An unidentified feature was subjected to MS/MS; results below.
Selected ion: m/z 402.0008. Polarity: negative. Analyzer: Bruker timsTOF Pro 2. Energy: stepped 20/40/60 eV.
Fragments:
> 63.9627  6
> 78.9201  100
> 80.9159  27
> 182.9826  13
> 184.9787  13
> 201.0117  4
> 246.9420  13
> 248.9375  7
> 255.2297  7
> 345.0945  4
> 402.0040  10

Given [M-H]-, one obtains M = 402.0008 + 1.0073 = 403.0081 Da.
Elemental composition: C15H18BrNO5S, -2.1 ppm, RDBE 7.
Going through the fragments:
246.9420 C8H8BrO2S-, loss of C7H9NO3
201.0117 C7H7NO4S-, loss of C8H10BrO
78.9201 Br-, loss of C15H17NO5S; bromide
63.9627 O2S-, loss of C15H17BrNO3
Fragmentation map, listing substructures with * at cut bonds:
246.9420 *CS(=O)(=O)Cc1cccc(Br)c1
201.0117 *C(=O)C(NC(=O)CS(*)(=O)=O)C1CC1
Here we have methyl 2-{2-[(3-bromophenyl)methanesulfonyl]acetamido}-2-cyclopropylacetate, C15H18BrNO5S, whose SMILES is COC(=O)C(NC(=O)CS(=O)(=O)Cc1cccc(Br)c1)C1CC1.
